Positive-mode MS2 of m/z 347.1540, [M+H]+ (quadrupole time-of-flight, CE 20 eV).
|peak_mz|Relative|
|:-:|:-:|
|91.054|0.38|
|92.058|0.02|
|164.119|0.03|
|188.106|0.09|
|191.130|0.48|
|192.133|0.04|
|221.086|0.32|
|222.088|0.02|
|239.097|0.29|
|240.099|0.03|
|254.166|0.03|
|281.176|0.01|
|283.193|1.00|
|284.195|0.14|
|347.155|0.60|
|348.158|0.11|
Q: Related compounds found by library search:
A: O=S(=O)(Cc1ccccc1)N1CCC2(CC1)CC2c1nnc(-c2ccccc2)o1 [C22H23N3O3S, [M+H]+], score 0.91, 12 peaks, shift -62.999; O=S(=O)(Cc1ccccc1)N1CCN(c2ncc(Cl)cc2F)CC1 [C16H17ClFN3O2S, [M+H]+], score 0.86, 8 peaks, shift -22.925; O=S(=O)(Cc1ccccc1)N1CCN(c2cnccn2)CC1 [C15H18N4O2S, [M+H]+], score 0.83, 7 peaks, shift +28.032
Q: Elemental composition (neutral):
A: C17H22N4O2S
Q: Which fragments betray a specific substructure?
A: 91.054 = benzyl/tropylium
Q: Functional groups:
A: sulfonamide; benzene ring; pyrrolidine
Q: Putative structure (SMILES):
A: O=S(=O)(Cc1ccccc1)N1CC(c2nc(C)n[nH]2)C(C2CC2)C1
